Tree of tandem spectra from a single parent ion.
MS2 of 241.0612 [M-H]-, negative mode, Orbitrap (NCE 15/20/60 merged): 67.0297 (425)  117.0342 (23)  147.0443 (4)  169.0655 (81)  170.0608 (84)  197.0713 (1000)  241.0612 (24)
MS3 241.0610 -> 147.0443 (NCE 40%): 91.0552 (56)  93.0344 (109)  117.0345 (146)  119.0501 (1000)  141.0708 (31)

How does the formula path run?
C13H9N2O3- -(C4H2N2O)-> C9H7O2-
FORMULA: C13H10N2O3
SMILES: c1cccc2c(Cn3cccn3)c(C(=O)O)oc12
